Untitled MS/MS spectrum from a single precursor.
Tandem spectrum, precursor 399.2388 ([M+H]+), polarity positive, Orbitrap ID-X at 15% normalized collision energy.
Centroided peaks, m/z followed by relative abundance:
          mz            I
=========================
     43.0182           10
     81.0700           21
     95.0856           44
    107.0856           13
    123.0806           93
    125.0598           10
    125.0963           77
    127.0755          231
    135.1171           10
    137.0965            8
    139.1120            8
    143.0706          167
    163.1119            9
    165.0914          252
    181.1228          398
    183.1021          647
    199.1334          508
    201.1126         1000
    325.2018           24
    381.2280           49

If [M+H]+ is correct, the neutral compound is 399.2388 - 1.0073 = 398.2315 Da.
Searched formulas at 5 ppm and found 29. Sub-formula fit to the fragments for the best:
C21H34O7 +2.7 ppm, 100%
C17H33F3N4OS -3.0 ppm, 73%
C19H31FN4O4 -3.5 ppm, 98%
C20H35N2O4P -4.8 ppm, 98%
Fragment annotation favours C21H34O7, with a +2.7 ppm error and RDBE of 5.
So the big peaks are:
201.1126 C10H17O4+, loss of C11H18O3
199.1334 C11H19O3+, loss of C10H16O4
183.1021 C10H15O3+, loss of C11H20O4
181.1228 C11H17O2+, loss of C10H18O5
165.0914 C10H13O2+, loss of C11H22O5
For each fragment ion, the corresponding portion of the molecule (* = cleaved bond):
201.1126 *OC(=O)C(C)C1CCC(CC(C)=O)O1
199.1334 *C(CC)CC1CCC(C(C)C(=O)O)O1
183.1021 *C(=O)C(C)C1CCC(CC(C)=O)O1
181.1228 *C(=O)C(C)C1CCC(CC(*)CC)O1
So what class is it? Dicarboxylic acids and derivatives
Conclusion: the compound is CCC(CC1CCC(C(C)C(=O)O)O1)OC(=O)C(C)C1CCC(CC(C)=O)O1, formula C21H34O7.
